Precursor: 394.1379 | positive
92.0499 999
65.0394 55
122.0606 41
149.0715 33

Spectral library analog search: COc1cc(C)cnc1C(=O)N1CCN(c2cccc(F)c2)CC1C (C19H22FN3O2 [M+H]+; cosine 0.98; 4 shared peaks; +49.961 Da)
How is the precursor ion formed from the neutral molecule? [M+H]+
Assigned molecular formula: C19H18F3N3O3
Any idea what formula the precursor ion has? C19H19F3N3O3+
What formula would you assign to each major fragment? 149.0715 C8H9N2O+; 122.0606 C7H8NO+; 92.0499 C6H6N+
Structural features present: amide; lactam; methoxy; benzene ring; pyridine; piperazine; trifluoromethyl
What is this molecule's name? 4-(3-methoxy-5-methylpyridine-2-carbonyl)-3-[4-(trifluoromethyl)phenyl]piperazin-2-one
Write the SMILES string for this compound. COc1cc(C)cnc1C(=O)N1CCNC(=O)C1c1ccc(C(F)(F)F)cc1
MS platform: Bruker timsTOF Pro 2
Energy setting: 60 eV
Collision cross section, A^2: 189.1
